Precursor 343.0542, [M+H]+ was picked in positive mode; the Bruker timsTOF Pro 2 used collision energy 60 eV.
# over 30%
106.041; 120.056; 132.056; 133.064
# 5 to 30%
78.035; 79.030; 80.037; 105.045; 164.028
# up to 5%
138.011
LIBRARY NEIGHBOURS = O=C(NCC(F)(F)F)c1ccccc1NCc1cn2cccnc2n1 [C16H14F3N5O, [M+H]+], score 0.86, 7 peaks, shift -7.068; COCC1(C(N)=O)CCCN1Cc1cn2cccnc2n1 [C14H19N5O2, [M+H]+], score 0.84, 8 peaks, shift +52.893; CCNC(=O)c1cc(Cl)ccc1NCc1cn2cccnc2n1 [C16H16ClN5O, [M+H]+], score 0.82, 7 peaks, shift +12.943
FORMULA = C15H11ClN6S
FRAGMENTS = 164.028 C7H6N3S+; 133.064 C7H7N3+; 132.056 C7H6N3+; 120.056 C6H6N3+
SMILES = Clc1ccc(-c2nnc(SCc3cn4cccnc4n3)[nH]2)cc1
